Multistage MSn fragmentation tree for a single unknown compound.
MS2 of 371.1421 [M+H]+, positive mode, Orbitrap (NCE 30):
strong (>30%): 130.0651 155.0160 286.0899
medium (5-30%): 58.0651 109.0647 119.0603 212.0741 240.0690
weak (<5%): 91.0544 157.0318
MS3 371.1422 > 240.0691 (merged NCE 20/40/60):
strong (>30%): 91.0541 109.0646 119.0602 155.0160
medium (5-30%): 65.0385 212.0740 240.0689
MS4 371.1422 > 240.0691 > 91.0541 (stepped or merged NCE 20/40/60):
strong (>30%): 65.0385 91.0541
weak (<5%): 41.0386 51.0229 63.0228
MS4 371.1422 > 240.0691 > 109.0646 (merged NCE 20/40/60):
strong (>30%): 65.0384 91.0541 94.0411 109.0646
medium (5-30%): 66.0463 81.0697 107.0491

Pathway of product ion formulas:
C20H23N2O3S+ -(C9H9N)-> C11H14NO3S+ -(C4H7NO3S)-> C7H7+
Question: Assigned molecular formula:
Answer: C20H22N2O3S
Question: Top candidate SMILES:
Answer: Cc1ccc(S(=O)(=O)N2Cc3ccccc3CC2C(=O)N2CCC2)cc1
